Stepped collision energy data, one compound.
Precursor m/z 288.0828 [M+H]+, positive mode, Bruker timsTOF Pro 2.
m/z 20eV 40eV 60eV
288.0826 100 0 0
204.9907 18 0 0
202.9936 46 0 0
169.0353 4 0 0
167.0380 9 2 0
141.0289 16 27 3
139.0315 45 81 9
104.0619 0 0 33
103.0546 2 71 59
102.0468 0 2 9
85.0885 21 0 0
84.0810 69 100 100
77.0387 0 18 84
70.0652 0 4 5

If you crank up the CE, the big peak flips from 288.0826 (C13H19ClNO2S+) to 84.0810 (C5H10N+).
Question: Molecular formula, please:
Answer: C13H18ClNO2S
Question: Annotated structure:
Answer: Cc1cc(S(=O)(=O)N2CCCCC2)c(C)cc1Cl
